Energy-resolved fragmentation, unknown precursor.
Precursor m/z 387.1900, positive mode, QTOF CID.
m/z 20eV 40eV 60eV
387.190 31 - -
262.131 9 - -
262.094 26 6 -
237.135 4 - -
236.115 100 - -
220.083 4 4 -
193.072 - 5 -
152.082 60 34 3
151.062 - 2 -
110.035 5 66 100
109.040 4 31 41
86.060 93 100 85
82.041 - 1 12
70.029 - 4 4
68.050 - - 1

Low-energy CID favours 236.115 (C10H14N5O2+), whereas high-energy CID favours 110.035 (C4H4N3O+).
Question: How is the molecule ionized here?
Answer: [M+H]+
Question: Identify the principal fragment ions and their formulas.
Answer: 262.094 C11H12N5O3+, 236.115 C10H14N5O2+, 152.082 C7H10N3O+, 110.035 C4H4N3O+, 109.040 C5H5N2O+, 86.060 C4H8NO+, 82.041 C3H4N3+
Question: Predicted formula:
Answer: C17H22N8O3
Question: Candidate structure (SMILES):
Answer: CC(C)n1ccc(NC(=O)N2CCOCC2c2noc(-c3cnn(C)c3)n2)n1
